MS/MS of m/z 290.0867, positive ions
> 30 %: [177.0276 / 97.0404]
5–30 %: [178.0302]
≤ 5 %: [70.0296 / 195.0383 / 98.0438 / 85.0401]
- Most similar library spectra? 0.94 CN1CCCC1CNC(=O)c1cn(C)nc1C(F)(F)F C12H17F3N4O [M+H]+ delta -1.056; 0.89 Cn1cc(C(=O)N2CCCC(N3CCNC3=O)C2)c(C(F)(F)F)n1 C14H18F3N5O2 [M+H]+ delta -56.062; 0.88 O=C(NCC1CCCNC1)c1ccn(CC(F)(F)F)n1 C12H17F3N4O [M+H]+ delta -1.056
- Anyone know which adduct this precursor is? [M+H]+
- Calc. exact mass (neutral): 289.0787
- Formula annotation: C10H10F3N5O2
- Fragment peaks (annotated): 177.0276 C6H4F3N2O+
- Predicted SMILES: O=C(NCc1c[nH]c(=O)[nH]1)c1ccn(CC(F)(F)F)n1
- What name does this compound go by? N-[(2-oxo-2,3-dihydro-1H-imidazol-4-yl)methyl]-1-(2,2,2-trifluoroethyl)-1H-pyrazole-3-carboxamide
- Instrument: Bruker timsTOF Pro 2
- Which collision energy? 40 eV
- Collision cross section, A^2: 166.9
